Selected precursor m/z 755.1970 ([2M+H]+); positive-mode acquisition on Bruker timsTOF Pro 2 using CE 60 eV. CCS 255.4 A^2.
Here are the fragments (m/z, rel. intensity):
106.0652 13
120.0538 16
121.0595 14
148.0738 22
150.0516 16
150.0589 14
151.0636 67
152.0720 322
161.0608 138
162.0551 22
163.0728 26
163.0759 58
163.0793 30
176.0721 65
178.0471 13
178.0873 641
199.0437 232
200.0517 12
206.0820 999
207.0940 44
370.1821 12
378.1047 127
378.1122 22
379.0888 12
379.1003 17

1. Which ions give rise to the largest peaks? 206.0820 C11H12NO3+; 178.0873 C10H12NO2+; 176.0721 C10H10NO2+; 161.0608 C10H9O2+; 152.0720 C8H10NO2+
2. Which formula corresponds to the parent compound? C18H19NO6S
3. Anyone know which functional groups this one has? amide; sulfone; benzene ring
4. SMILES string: CC(Oc1ccc(S(C)(=O)=O)cc1)C(=O)Nc1ccc2c(c1)OCCO2
5. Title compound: N-(2,3-dihydro-1,4-benzodioxin-6-yl)-2-(4-methanesulfonylphenoxy)propanamide
